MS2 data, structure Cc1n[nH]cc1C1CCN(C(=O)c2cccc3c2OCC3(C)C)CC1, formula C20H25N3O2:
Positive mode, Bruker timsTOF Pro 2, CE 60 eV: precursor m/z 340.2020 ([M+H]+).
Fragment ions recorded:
BEGIN PEAKS
    MZ=77.040|INT=6
    MZ=91.055|INT=11
    MZ=95.061|INT=5
    MZ=105.034|INT=24
    MZ=132.058|INT=6
    MZ=133.029|INT=100
    MZ=147.045|INT=9
    MZ=175.076|INT=36
END PEAKS
